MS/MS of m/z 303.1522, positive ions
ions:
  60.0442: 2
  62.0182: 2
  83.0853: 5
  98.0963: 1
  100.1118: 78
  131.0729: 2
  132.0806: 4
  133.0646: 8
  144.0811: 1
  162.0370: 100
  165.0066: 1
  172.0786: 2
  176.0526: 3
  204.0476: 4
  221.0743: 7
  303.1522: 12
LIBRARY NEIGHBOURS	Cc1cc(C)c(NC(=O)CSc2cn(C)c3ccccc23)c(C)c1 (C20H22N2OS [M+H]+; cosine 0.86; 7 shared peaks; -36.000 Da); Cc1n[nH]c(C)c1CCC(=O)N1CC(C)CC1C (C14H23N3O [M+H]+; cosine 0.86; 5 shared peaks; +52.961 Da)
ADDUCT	[M+H]+
FORMULA	C17H22N2OS
FRAGMENTS	221.0743 C11H13N2OS+, 204.0476 C11H10NOS+, 176.0526 C10H10NS+, 162.0370 C9H8NS+, 132.0806 C9H10N+, 100.1118 C6H14N+, 83.0853 C6H11+
RDBE	8
SMILES	Cn1cc(SCC(=O)NC2CCCCC2)c2ccccc21
INSTRUMENT	Orbitrap ID-X
COLLISION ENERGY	NCE 30
